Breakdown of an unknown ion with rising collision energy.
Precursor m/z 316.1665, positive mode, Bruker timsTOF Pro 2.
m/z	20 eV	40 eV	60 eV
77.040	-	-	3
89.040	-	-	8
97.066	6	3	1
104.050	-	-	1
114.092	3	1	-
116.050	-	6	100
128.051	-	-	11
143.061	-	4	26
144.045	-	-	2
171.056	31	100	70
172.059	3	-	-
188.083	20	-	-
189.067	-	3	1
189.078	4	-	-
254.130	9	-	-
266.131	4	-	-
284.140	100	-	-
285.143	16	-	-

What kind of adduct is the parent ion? [M+H]+
Which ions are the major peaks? 284.140 C16H18N3O2+; 188.083 C10H10N3O+; 171.056 C10H7N2O+; 143.061 C9H7N2+; 128.051 C9H6N+
What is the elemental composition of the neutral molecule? C17H21N3O3
Structure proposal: COC1(CNC(=O)c2c[nH]c(-c3ccccc3)n2)CCOCC1
